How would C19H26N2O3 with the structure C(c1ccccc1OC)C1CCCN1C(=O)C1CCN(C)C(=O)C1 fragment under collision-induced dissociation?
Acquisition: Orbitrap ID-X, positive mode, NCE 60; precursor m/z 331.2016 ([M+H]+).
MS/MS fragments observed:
HIGH [>30%]: 121.064,44.049,112.075,140.070,91.054,84.080
MID [5-30%]: 109.064,55.054,94.065,82.065,150.055,122.060,93.070,55.018,169.133,96.044,126.127,179.094,142.123,70.065
